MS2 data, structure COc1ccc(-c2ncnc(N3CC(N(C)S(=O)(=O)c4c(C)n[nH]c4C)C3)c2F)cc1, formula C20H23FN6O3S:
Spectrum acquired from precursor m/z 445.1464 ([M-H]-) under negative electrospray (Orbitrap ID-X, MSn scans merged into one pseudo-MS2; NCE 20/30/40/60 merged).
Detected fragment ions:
135.0800 = 100
150.1034 = 28
176.0390 = 10
203.0499 = 14
218.0733 = 15
223.0623 = 8
273.1153 = 9
381.1848 = 6
